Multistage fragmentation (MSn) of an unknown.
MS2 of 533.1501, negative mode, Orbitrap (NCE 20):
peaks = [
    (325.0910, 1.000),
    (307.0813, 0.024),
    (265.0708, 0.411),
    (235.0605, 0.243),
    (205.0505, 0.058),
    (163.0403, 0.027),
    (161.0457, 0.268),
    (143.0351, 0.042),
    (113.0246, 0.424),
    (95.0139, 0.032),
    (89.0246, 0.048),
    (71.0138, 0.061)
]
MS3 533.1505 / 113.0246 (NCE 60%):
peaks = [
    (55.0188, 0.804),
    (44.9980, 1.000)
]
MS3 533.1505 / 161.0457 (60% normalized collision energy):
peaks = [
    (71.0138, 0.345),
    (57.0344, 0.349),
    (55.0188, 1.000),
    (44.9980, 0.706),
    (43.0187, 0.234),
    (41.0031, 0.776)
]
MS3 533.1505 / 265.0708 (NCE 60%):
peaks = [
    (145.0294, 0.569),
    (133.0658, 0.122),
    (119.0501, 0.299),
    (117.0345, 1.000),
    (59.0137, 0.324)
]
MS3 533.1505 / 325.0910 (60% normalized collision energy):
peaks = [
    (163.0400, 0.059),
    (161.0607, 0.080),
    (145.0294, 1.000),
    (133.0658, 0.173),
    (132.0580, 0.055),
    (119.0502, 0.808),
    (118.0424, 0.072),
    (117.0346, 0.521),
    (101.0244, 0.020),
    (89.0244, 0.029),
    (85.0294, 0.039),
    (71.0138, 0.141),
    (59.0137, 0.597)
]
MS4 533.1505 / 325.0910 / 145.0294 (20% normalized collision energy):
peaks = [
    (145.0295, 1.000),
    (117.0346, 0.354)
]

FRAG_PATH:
C22H29O15-, minus C17H24O12 gives C5H5O3-
C22H29O15-, minus C16H20O10 gives C6H9O5-
C22H29O15-, minus C9H16O9 gives C13H13O6-
C22H29O15-, minus C7H12O7 gives C15H17O8-, minus C6H12O6 gives C9H5O2-
ADDUCT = [M+HCOO]-
FORMULA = C21H28O13
CLASS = Hydroxycinnamic acids and derivatives
SMILES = C1(O)C(O)C(COC(=O)C=Cc2ccc(O)cc2)OC(O)C1OC1OC(CO)C(O)C(O)C1O
